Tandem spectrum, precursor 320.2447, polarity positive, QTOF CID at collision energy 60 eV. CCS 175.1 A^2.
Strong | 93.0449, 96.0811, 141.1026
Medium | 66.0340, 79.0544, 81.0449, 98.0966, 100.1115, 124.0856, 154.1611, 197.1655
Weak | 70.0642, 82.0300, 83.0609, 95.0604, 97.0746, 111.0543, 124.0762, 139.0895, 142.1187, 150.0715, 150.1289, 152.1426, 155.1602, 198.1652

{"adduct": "[M+H]+", "candidate_formulas": "C17H29N5O (+0.7 ppm), C17H37NS2 (+2.1 ppm), C14H30FN5O2 (-2.9 ppm), C16H33NO5 (+4.9 ppm); 8 CHNOPSFCl formulas within 10 ppm", "formula": "C17H29N5O", "fragments": "141.1026 C7H13N2O+; 98.0966 C6H12N+; 96.0811 C6H10N+; 93.0449 C5H5N2+; 81.0449 C4H5N2+", "groups": "tertiary amine, urea, piperidine", "smiles": "CC(C)CN1CCCC(CNC(=O)N(C)Cc2cnccn2)C1"}
